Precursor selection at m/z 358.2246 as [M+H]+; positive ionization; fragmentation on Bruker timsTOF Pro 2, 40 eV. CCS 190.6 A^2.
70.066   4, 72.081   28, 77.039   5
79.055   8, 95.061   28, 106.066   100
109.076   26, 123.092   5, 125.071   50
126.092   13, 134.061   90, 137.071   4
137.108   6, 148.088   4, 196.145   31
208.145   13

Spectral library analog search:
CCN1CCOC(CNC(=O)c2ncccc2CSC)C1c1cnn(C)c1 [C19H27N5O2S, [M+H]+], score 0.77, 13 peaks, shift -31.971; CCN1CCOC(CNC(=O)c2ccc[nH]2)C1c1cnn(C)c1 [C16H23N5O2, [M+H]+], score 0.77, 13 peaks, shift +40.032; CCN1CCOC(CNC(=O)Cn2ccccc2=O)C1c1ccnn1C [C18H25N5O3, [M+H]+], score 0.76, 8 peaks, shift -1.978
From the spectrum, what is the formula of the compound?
C19H27N5O2
Main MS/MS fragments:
208.145 C11H18N3O+; 196.145 C10H18N3O+; 134.061 C8H8NO+; 125.071 C6H9N2O+; 109.076 C6H9N2+; 106.066 C7H8N+; 95.061 C5H7N2+; 72.081 C4H10N+
Rings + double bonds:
9
Compound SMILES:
CCN1CCOC(CNC(=O)c2cc[nH]c2C2CC2)C1c1cnn(C)c1
